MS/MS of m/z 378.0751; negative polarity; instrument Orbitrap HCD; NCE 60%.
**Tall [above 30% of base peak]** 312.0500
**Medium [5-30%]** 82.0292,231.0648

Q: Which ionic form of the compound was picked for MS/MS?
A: [M+Cl]-
Q: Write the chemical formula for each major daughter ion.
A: 312.0500 C16H10NO6-, 82.0292 C4H4NO-
Q: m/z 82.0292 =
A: C4H4NO-
Q: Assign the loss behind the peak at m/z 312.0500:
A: C2H7Cl
Q: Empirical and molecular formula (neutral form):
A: C18H17NO6
Q: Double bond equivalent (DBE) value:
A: 11
Q: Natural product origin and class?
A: Polyketides / Aromatic polyketides
Q: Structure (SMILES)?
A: O=C1C=C2Oc3c(C(C)=O)c(O)c(C)c(O)c3C2(C)C(=O)C1=C(C)N
Q: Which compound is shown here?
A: Usenamine A
